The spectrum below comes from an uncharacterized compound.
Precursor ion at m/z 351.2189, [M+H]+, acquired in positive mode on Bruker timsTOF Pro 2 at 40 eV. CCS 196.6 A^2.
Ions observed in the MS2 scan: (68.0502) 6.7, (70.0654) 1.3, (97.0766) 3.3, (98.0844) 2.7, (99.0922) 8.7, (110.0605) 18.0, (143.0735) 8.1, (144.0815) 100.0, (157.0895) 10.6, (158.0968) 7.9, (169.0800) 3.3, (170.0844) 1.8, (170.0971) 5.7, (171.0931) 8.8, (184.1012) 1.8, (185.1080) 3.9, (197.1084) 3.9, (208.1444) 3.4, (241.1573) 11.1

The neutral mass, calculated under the [M+H]+ assumption, is 351.2189 - 1.0073 = 350.2116 Da.
Even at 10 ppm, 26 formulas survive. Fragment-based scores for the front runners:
C18H27FN4O2 -0.5 ppm, 97%
C19H31N2O2P -2.0 ppm, 90%
C21H26N4O +2.7 ppm, 98%
C18H30N4OS -6.9 ppm, 97%
C14H23FN10 +7.2 ppm, 89%
Rather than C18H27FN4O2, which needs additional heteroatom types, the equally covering C21H26N4O is selected (+2.7 ppm, RDBE 11).
Observed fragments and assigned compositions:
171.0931 C11H11N2+, loss of C10H16N2O
170.0971 C12H12N+, loss of C9H15N3O
158.0968 C11H12N+, loss of C10H15N3O
157.0895 C11H11N+, loss of C10H16N3O
144.0815 C10H10N+, loss of C11H17N3O
143.0735 C10H9N+, loss of C11H18N3O
110.0605 C6H8NO+, loss of C15H19N3
99.0922 C5H11N2+, loss of C16H16N2O
68.0502 C4H6N+, loss of C17H21N3O
Taken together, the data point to C1CN(Cc2cc(C)nc3ccccc23)CCN1Cc1c(C)noc1C (C21H26N4O).
